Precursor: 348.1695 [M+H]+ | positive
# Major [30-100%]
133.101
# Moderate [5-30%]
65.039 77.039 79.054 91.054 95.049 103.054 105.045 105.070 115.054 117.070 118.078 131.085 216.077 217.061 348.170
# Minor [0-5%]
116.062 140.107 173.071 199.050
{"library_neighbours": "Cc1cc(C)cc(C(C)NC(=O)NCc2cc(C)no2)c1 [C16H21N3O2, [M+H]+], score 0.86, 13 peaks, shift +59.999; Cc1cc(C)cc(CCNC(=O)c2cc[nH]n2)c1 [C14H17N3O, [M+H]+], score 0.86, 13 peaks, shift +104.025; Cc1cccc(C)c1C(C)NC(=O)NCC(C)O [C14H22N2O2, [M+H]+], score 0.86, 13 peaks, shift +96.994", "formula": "C21H21N3O2", "fragments": "133.101 C10H13+, 117.070 C9H9+, 115.054 C9H7+, 105.070 C8H9+, 91.054 C7H7+", "smiles": "Cc1cc(C)cc(C(C)NC(=O)c2ccc(=O)n(-c3ccccc3)n2)c1", "instrument": "Orbitrap ID-X, MSn scans merged into one pseudo-MS2", "collision_energy": "NCE 20/30/40/60 merged"}
